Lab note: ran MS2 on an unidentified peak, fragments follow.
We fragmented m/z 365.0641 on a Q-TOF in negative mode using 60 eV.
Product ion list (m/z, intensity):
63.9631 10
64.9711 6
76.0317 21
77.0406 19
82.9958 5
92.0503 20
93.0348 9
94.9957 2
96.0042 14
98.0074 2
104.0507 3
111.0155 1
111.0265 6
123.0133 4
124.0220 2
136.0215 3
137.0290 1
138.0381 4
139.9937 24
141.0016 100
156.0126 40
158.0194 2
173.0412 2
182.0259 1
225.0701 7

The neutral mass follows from [M-H]- as 365.0641 + 1.0073 = 366.0714 Da.
At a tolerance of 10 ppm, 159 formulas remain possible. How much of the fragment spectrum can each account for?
C15H16FN4O2PS -0.5 ppm, 100%
C14H12F2N6O2S +0.9 ppm, 100%
C13H19FN2O5S2 -1.5 ppm, 99%
C16H18N2O4S2 +1.6 ppm, 100%
C11H13F3N6O3S -2.2 ppm, 100%
Fragment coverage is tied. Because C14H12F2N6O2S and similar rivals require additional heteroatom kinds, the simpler C16H18N2O4S2 is chosen (+1.6 ppm; RDBE 9).
Annotated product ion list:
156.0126 C6H6NO2S-, loss of C10H11NO2S
141.0016 C6H5O2S-, loss of C10H12N2O2S
139.9937 C6H4O2S-, loss of C10H13N2O2S
96.0042 C5H4S-, loss of C11H13N2O4S
77.0406 C6H5-, loss of C10H12N2O4S2
76.0317 C6H4-, loss of C10H13N2O4S2
63.9631 O2S-, loss of C16H17N2O2S
Compound: O=C(O)c1ccc(S(=O)(=O)N2CCN(Cc3cccs3)CC2)cc1; Formula: C16H18N2O4S2
